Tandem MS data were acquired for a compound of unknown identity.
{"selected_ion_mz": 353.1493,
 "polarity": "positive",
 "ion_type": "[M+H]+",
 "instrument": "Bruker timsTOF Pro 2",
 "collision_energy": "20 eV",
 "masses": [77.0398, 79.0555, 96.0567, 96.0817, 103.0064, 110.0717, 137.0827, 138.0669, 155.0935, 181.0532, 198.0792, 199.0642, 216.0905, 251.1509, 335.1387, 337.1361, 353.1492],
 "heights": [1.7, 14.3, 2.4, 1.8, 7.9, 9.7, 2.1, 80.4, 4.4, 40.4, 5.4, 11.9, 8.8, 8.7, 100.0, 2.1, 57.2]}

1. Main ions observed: 335.1387 C15H20ClN6O+; 251.1509 C12H19N4O2+; 216.0905 C9H15ClN3O+; 199.0642 C9H12ClN2O+; 181.0532 C9H10ClN2+; 138.0669 C6H8N3O+; 110.0717 C5H8N3+; 79.0555 C6H7+
2. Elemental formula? C15H21ClN6O2
3. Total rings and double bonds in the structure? 8
4. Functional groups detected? amide; alcohol; pyrazole; aryl chloride
5. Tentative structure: Cn1ncc(CCC(=O)NC2CC(Cn3cc(Cl)cn3)CC2O)n1
